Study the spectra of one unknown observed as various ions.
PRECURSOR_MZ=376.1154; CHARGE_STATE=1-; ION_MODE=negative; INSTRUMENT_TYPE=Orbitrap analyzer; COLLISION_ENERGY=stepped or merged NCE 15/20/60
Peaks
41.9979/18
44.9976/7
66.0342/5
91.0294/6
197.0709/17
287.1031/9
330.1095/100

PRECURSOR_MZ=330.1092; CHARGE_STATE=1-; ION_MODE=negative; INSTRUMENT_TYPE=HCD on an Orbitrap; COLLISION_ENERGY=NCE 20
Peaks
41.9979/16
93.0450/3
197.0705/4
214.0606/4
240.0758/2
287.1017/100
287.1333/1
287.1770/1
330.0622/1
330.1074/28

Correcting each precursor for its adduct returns 331.1172 from 376.1154 as [M+HCOO]-; 331.1165 from 330.1092 as [M-H]-.
{"formula": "C16H17N3O5", "fragments": "from the [M+HCOO]- precursor, 330.1095 C16H16N3O5-, 287.1031 C15H15N2O4-, 41.9979 CNO-", "name": "N4-Benzoyl-2'-deoxycytidine", "smiles": "O=C(Nc1ccn(C2CC(O)C(CO)O2)c(=O)n1)c1ccccc1"}
